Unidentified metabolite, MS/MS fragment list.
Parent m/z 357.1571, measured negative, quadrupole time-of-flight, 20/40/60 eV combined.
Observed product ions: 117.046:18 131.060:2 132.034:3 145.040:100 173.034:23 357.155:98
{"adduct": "[M-H]-", "precursor_ion": "C18H21N4O4-", "formula": "C18H22N4O4", "groups": "amide, benzene ring, pyrrolidine, imidazole", "smiles": "c12ccccc1[nH]c(=O)n2CC(=O)N1CC2COCCC2(C(=O)NC)C1"}
